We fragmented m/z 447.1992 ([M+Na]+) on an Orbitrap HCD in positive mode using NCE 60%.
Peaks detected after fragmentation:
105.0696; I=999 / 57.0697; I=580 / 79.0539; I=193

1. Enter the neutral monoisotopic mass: 424.2097
2. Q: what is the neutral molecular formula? C22H32O8
3. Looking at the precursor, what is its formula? C22H32NaO8+
4. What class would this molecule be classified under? Lipids and lipid-like molecules > Prenol lipids > Monoterpenoids
5. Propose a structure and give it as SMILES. O(C(C)=O)C1CC2C(COC(=O)CC(C)C)=COC(OC(=O)CC(C)C)C2C12CO2
6. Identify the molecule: Didrovaltrate
7. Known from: Valeriana officinalis, Valeriana jatamansi, Valeriana edulis and others
